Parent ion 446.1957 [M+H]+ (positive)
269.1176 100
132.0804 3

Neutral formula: C27H27NO5. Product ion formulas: 269.1176 C17H17O3+. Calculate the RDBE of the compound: 15. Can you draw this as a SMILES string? COc1ccc(C(=O)NC2(C(=O)O)Cc3ccccc3C2)cc1OCCc1cccc(C)c1. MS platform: Orbitrap ID-X. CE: NCE 20%.
